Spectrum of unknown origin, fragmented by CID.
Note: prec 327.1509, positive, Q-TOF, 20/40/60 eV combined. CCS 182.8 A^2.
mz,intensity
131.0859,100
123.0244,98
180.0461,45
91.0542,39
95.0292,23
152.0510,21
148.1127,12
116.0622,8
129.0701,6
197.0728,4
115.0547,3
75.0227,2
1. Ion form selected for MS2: [M+H]+
2. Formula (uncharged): C19H19FN2O2
3. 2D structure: CC1(NC(=O)CNC(=O)c2cccc(F)c2)Cc2ccccc2C1
